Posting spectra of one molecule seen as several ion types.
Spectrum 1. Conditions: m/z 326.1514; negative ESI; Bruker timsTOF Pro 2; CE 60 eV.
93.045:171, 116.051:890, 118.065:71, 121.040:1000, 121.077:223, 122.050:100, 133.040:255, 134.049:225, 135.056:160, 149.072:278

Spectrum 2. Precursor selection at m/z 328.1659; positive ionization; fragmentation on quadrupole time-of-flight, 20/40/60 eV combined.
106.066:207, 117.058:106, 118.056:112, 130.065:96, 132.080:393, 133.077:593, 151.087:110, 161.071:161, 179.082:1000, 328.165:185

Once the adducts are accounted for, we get 327.1587 from 326.1514 as [M-H]-; 327.1586 from 328.1659 as [M+H]+.
{"formula": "C18H21N3O3", "fragments": "from the [M+H]+ precursor, 179.082 C9H11N2O2+; 161.071 C9H9N2O+; 133.077 C8H9N2+; 132.080 C9H10N+; 106.066 C7H8N+", "smiles": "O=C(c1c[nH]nc1C1CCOCC1)N1CC(CO)c2ccccc21"}
